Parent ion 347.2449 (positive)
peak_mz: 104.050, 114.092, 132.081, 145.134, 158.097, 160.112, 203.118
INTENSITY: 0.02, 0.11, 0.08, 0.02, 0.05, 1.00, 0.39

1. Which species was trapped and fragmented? [M+H]+
2. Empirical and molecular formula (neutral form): C19H30N4O2
3. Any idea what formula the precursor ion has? C19H31N4O2+
4. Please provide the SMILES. CN(CCN1CCOCC1)C(=O)NC1CCCN(c2ccccc2)C1
5. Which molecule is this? 3-methyl-3-[2-(morpholin-4-yl)ethyl]-1-(1-phenylpiperidin-3-yl)urea
6. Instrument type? Bruker timsTOF Pro 2
7. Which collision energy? 40 eV
8. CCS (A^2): 187.3
